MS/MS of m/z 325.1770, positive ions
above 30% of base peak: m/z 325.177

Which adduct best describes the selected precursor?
[M+H]+
Monoisotopic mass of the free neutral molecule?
324.1699
Formula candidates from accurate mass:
C17H20N6O (-0.4 ppm), C15H29ClO5 (-1.9 ppm), C16H24N2O5 (+3.7 ppm); 19 CHNOPSFCl formulas within 5 ppm
Which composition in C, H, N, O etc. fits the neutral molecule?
C17H20N6O
Moieties:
pyridine; piperidine; imidazole; pyrimidine
Elucidated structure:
CCc1cc(N2CCC(n3c(=O)[nH]c4cccnc43)CC2)ncn1
Instrument:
Orbitrap ID-X
CE:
NCE 20%
